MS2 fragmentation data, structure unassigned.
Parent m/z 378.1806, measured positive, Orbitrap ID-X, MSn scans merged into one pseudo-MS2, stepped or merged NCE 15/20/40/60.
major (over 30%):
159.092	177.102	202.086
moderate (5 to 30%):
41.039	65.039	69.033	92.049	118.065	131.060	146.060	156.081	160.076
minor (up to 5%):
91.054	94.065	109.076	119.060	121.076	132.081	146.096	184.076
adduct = [M+H]+
formula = C22H23N3O3
smiles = O=C1Cc2cc(CCCC(=O)Nc3ccccc3N3CCCC3=O)ccc2N1
